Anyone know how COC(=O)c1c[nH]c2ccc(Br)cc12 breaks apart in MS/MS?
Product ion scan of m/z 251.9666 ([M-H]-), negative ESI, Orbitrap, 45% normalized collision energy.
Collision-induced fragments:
mz,intensity,formula
78.918,100,Br-
172.040,4,C10H6NO2-
192.952,24,C8H4BrN-
208.947,2,C8H4BrNO-
219.939,14,C9H3BrNO-
236.942,3,C9H4BrNO2-
251.966,38,C10H7BrNO2-
